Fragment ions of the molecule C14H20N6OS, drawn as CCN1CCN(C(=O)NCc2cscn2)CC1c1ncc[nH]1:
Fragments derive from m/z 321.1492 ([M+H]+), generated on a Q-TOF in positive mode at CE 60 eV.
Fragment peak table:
Mz 69.0443 Int 7
Mz 70.9950 Int 11
Mz 81.0437 Int 2
Mz 82.0522 Int 4
Mz 83.0603 Int 43
Mz 84.0681 Int 69
Mz 84.0806 Int 43
Mz 95.0611 Int 4
Mz 96.0687 Int 17
Mz 97.0762 Int 12
Mz 98.0061 Int 100
Mz 99.0920 Int 5
Mz 111.0919 Int 64
Mz 113.1077 Int 39
Mz 141.0121 Int 4
